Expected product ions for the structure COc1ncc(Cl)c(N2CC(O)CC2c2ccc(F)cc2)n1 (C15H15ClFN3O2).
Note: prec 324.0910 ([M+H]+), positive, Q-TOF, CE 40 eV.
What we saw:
pic 83.0248 / 18
pic 128.9870 / 18
pic 145.0174 / 17
pic 147.0608 / 19
pic 160.0269 / 39
pic 173.0341 / 23
pic 202.0390 / 100
pic 256.0871 / 17
CCS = 167.8
